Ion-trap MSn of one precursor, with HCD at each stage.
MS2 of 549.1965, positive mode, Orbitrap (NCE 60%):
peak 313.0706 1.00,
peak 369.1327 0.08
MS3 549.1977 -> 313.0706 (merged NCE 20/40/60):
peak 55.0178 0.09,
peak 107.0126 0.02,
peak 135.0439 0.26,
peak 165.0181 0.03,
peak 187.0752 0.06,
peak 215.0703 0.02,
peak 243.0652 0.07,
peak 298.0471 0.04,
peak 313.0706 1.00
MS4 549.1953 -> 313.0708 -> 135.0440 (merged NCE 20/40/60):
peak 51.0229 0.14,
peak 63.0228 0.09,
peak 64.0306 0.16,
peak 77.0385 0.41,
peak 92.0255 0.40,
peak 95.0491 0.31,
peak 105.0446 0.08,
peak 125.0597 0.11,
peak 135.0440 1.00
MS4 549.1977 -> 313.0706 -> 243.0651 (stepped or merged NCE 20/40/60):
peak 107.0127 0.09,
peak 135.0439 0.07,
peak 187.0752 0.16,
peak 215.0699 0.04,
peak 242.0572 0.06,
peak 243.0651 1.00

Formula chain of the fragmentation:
C27H33O12+ -(C10H20O6)-> C17H13O6+ -(C3H2O2)-> C14H11O4+
Adduct: [M+H]+
Formula: C27H32O12
Class: Phenylpropanoids and polyketides > Flavonoids
Smiles: COc1ccc(-c2oc3c(CCC(C)(C)O)c(OC4OC(CO)C(O)C(O)C4O)cc(O)c3c(=O)c2O)cc1
Name: Maohuoside A
